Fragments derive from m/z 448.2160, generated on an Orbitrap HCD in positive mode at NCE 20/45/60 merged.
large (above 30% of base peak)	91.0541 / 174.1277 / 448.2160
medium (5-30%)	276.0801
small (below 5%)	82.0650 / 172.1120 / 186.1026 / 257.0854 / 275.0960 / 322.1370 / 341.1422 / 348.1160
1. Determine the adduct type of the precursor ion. [M+H]+
2. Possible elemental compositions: C21H34FNO6S (-0.8 ppm), C25H29N5OS (-1.2 ppm), C16H37N3O7S2 (+3.2 ppm), C20H24F3N9 (-4.4 ppm), C18H36Cl2FN3O4 (+4.5 ppm); 68 CHNOPSFCl formulas within 5 ppm
3. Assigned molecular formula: C25H29N5OS
4. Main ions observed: 348.1160 C20H18N3OS+; 174.1277 C12H16N+; 172.1120 C12H14N+; 91.0541 C7H7+
5. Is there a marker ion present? 91.0541 = benzyl/tropylium
6. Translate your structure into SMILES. O=C(NC1CCN(Cc2ccccc2)CC1)c1csc(-c2ccc(N3CCCC3)nc2)n1
7. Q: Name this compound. N-(1-BENZYLPIPERIDIN-4-YL)-2-[6-(PYRROLIDIN-1-YL)PYRIDIN-3-YL]-1,3-THIAZOLE-4-CARBOXAMIDE
